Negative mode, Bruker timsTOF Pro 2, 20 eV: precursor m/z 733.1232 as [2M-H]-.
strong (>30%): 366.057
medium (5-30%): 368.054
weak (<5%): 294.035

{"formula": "C17H18ClNO4S"}
